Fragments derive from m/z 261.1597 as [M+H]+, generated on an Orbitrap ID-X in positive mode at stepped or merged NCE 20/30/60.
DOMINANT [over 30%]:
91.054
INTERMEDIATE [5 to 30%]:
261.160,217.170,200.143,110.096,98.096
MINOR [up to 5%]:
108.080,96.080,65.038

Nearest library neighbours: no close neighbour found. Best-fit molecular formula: C15H20N2O2. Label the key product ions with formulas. 217.170 C14H21N2+, 200.143 C14H18N+, 110.096 C7H12N+, 98.096 C6H12N+, 91.054 C7H7+. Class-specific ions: 91.054 = benzyl/tropylium. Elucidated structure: CC1CN(C(=O)OCc2ccccc2)C12CCNC2.
